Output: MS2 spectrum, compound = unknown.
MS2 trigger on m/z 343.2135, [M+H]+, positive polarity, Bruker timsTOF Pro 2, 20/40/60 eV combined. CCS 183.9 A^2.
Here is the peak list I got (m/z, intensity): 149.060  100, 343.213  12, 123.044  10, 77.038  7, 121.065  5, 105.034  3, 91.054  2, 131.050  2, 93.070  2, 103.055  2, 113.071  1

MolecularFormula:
C19H26N4O2
Identify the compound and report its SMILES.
Cc1nc(C)n(CC2CCCN(Cc3ccc4c(c3)OCCO4)C2)n1
